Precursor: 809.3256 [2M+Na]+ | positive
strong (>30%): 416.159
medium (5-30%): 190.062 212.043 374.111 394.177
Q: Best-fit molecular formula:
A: C22H23N3O4
Q: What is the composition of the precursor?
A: C44H46N6NaO8+
Q: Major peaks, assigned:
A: 416.159 C22H23N3NaO4+; 374.111 C19H17N3NaO4+; 212.043 C9H7N3NaO2+
Q: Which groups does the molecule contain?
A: ester, amide, benzene ring, pyridine, pyrimidine
Q: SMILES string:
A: Cc1ccc(C(CC(=O)OC(C)C)NC(=O)c2cnc3ccccn3c2=O)cc1
Q: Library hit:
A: propan-2-yl 3-(4-methylphenyl)-3-({4-oxo-4H-pyrido[1,2-a]pyrimidin-3-yl}formamido)propanoate
Q: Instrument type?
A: Bruker timsTOF Pro 2
Q: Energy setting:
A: stepped 20/40/60 eV
